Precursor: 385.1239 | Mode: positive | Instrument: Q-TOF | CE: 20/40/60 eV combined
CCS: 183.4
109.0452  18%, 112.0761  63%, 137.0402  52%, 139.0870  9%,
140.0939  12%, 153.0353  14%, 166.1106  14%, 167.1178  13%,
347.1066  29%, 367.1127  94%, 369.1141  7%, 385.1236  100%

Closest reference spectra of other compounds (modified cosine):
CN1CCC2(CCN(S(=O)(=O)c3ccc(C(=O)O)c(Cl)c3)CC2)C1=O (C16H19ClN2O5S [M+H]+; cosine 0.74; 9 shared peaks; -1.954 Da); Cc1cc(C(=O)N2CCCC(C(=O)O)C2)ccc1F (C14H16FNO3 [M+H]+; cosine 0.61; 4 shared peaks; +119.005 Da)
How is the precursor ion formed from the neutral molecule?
[M+H]+
Monoisotopic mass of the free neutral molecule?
384.1155
Formula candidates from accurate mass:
C17H21FN2O5S (+2.9 ppm), C15H18F2N6O2S (-3.6 ppm), C13H20N8O2S2 (+4.1 ppm), C15H23F2O7P (+4.4 ppm); 149 CHNOPSFCl formulas within 10 ppm
Neutral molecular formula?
C17H21FN2O5S
Which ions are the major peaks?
367.1127 C17H20FN2O4S+, 166.1106 C9H14N2O+, 137.0402 C8H6FO+, 112.0761 C6H10NO+, 109.0452 C7H6F+
Precursor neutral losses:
H2O (water) to 367.1127
What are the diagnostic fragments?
109.0452 = fluorobenzyl
Write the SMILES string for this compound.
Cc1cc(C(=O)O)c(F)c(S(=O)(=O)N2CCC3(CCN(C)C3=O)CC2)c1
State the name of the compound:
2-fluoro-5-methyl-3-({2-methyl-1-oxo-2,8-diazaspiro[4.5]decan-8-yl}sulfonyl)benzoic acid
